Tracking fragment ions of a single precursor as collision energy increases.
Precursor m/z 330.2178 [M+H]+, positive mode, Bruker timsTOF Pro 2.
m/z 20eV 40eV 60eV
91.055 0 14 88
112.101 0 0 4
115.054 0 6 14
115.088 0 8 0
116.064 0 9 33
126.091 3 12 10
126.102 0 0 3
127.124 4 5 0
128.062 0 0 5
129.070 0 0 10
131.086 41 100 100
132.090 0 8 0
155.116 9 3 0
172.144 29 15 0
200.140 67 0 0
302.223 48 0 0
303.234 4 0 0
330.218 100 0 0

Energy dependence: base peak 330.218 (C19H28N3O2+) at low CE -> 131.086 (C10H11+) at high CE.
Can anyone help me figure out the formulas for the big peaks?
302.223 C18H28N3O+, 200.140 C9H18N3O2+, 172.144 C8H18N3O+, 131.086 C10H11+, 129.070 C10H9+, 126.091 C7H12NO+, 116.064 C9H8+, 115.054 C9H7+
Formula:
C19H27N3O2
Assigned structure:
CN1CCN(CC(=O)NC2CCCc3ccccc32)C(C)(C)C1=O
